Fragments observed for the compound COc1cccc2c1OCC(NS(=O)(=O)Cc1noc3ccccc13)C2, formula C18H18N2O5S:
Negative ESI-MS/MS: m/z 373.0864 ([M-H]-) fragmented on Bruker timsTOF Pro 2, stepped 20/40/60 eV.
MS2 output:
[93.0345, 19] = C6H5O-, [118.0301, 56] = C7H4NO-, [134.0614, 39] = C8H8NO-, [177.0796, 15] = C10H11NO2-, [294.1010, 13], [309.1245, 100], [325.1202, 15], [373.0860, 54] = C18H17N2O5S-
